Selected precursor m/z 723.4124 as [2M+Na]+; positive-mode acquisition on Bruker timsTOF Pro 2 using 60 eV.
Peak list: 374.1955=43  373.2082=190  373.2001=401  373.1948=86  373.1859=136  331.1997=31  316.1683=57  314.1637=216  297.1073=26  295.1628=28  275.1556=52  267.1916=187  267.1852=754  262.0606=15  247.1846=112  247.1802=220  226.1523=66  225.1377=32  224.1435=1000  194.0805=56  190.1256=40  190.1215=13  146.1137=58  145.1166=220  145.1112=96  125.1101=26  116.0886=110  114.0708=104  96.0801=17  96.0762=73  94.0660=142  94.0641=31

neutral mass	350.2118
formula	C18H27FN4O2
rdbe	7
smiles	C1CCC=C(CC(=O)N(C)CC2CC(F)CN2Cc2noc(C)n2)C1
